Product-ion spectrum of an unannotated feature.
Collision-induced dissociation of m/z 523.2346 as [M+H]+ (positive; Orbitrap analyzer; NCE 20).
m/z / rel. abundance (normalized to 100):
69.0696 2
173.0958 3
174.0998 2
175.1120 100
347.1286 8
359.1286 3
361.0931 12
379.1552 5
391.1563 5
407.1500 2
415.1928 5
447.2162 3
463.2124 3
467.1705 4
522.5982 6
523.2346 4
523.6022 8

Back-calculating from [M+H]+, 523.2346 - 1.0073 yields a neutral mass of 522.2273 Da.
5 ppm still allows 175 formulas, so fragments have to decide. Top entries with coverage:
C20H35FN6O7S +0.2 ppm, 89%
C23H32ClFN8O3 +0.6 ppm, 93%
C30H34O8 +3.7 ppm, 96%
Fragment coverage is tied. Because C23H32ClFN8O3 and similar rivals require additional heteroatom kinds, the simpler C30H34O8 is chosen (+3.7 ppm; RDBE 14).
Diagnostic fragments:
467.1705 C26H27O8+, loss of butene (C4H8)
447.2162 C28H31O5+, loss of C2H4O3
415.1928 C27H27O4+, loss of C3H8O4
391.1563 C24H23O5+, loss of C6H12O3
379.1552 C23H23O5+, loss of C7H12O3
347.1286 C22H19O4+, loss of C8H16O4
175.1120 C12H15O+, loss of C18H20O7
Assign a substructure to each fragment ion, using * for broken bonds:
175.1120 *Cc1ccc(O)c(CC=C(C)C)c1
The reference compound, COC(=O)C1(Cc2ccc(O)c(CC=C(C)C)c2)OC(=O)C(OC)=C1c1cc(O)c(O)c(CC=C(C)C)c1, has the formula C30H34O8.
Chemical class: Benzenoids > Phenols > Benzenediols
